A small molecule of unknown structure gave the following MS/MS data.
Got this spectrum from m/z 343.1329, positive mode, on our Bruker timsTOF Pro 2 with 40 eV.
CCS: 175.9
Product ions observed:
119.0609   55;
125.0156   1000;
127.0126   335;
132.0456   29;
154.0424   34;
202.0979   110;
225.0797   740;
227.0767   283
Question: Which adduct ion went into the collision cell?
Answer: [M+H]+
Question: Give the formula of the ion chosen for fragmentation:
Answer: C18H20ClN4O+
Question: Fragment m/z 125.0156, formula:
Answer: C7H6Cl+
Question: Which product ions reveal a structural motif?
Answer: 125.0156 = chlorobenzyl
Question: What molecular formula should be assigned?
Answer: C18H19ClN4O
Question: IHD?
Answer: 11
Question: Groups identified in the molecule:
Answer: urea, benzene ring, imidazole, aryl chloride
Question: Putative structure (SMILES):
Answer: O=C(NCCCn1cnc2ccccc21)NCc1ccccc1Cl
